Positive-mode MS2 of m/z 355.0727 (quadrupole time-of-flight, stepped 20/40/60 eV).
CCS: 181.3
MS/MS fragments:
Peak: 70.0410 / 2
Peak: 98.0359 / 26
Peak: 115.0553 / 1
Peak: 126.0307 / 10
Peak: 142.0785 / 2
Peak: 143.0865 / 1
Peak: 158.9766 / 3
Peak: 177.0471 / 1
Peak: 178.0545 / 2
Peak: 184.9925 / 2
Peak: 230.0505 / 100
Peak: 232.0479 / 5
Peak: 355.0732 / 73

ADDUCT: [M+H]+
PRECURSOR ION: C15H17Cl2N4O2+
FORMULA: C15H16Cl2N4O2
NAME: 4-{2-[4-(2,6-dichlorophenyl)piperidin-1-yl]-2-oxoethyl}-4,5-dihydro-1H-1,2,4-triazol-5-one
SMILES: O=C(Cn1cn[nH]c1=O)N1CCC(c2c(Cl)cccc2Cl)CC1
